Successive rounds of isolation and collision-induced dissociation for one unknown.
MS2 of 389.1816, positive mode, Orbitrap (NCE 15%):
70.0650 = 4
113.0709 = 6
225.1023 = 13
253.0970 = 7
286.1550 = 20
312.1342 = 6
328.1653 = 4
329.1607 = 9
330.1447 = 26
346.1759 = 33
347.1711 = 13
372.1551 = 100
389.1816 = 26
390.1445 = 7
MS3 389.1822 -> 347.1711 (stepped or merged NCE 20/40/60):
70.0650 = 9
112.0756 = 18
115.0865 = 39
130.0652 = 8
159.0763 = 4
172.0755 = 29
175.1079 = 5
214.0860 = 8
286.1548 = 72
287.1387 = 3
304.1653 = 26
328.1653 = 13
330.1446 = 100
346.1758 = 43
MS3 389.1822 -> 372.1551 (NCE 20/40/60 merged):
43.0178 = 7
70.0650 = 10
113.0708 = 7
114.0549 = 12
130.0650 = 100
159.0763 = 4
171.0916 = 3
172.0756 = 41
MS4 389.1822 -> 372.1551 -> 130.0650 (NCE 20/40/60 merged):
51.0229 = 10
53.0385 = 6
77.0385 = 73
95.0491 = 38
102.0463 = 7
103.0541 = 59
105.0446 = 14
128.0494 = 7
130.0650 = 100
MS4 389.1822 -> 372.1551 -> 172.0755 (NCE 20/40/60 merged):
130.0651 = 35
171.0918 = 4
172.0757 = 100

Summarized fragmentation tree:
C19H25N4O5+ -(C2H2O)-> C17H23N4O4+
C19H25N4O5+ -(H3N)-> C19H22N3O5+ -(C10H14N2O5)-> C9H8N+
C19H25N4O5+ -(H3N)-> C19H22N3O5+ -(C8H12N2O4)-> C11H10NO+
Q: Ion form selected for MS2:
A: [M+H]+
Q: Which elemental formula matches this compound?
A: C19H24N4O5
Q: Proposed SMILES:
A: CC(=O)c1cn(CCC(=O)NC(CCCNC(N)=O)C(=O)O)c2ccccc12
